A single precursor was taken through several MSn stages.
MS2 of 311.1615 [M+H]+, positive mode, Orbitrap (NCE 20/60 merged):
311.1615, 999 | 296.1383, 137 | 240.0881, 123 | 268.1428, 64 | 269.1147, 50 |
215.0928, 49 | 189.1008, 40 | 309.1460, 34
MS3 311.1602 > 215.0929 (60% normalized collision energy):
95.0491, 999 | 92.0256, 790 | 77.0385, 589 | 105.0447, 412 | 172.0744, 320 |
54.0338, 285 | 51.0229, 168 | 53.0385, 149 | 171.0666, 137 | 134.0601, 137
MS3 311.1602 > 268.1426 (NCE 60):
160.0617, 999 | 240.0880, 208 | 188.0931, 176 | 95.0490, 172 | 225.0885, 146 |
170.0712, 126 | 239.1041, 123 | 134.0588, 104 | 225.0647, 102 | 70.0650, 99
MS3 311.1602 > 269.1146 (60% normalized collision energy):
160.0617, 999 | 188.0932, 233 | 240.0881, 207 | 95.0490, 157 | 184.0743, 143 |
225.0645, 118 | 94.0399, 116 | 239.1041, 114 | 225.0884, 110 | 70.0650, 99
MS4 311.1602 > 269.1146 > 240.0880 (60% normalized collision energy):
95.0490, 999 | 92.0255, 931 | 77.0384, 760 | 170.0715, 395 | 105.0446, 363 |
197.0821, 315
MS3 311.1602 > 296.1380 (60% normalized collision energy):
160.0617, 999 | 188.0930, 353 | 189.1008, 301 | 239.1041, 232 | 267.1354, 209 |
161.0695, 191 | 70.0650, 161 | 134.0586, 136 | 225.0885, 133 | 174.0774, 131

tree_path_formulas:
C16H19N6O+ -(C2H3O)-> C14H16N6+
C16H19N6O+ -(C3H6)-> C13H13N6O+ -(CH3N)-> C12H10N5O+
C16H19N6O+ -(CH3)-> C15H16N6O+
Q: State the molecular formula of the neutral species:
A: C16H18N6O
Q: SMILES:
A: COc1ccc(Nc2nc(N3CCCC3)nc3[nH]ncc23)cc1
